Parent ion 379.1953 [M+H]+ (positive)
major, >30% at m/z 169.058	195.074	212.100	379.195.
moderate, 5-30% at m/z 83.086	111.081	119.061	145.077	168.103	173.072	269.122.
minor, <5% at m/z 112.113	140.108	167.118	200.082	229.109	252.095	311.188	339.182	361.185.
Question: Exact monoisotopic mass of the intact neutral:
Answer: 378.1867
Question: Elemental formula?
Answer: C19H24F2N4O2
Question: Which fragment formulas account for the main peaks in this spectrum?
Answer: 339.182 C19H23N4O2+, 269.122 C12H15F2N4O+, 212.100 C10H12F2N3+, 195.074 C10H9F2N2+, 169.058 C8H7F2N2+, 168.103 C9H14NO2+, 111.081 C7H11O+, 83.086 C6H11+
Question: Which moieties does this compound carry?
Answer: amide, benzene ring, imidazole
Question: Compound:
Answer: 2-(cyclohexylformamido)-N-{1-[1-(difluoromethyl)-1H-1,3-benzodiazol-2-yl]ethyl}acetamide
Question: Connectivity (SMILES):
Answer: c1ccc2nc(C(C)NC(=O)CNC(=O)C3CCCCC3)n(C(F)F)c2c1
Question: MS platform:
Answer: Bruker timsTOF Pro 2
Question: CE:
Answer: 20/40/60 eV combined
Question: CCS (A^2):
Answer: 185.9
